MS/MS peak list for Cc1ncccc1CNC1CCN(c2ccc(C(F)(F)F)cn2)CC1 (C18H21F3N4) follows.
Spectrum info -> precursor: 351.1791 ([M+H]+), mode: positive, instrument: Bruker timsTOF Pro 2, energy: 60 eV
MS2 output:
77.039:18[C6H5+] 78.034:5[C5H4N+] 79.055:13[C6H7+] 93.057:13 106.066:100[C7H8N+] 108.081:10[C7H10N+] 126.016:4[C6H2F2N+] 128.031:5[C6H4F2N+] 146.022:23[C6H3F3N+] 148.037:5[C6H5F3N+] 175.048:42[C7H6F3N2+] 201.064:9[C9H8F3N2+]
